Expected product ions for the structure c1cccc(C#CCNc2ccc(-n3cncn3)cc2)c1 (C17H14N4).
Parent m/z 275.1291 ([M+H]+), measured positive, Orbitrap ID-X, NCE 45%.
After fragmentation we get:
82.0522; 2%,
106.0521; 8%,
115.0538; 25%,
118.0522; 4%,
119.0600; 3%,
132.0552; 4%,
133.0631; 27%,
146.0709; 33%,
160.0739; 100%,
173.0819; 16%,
275.1292; 4%
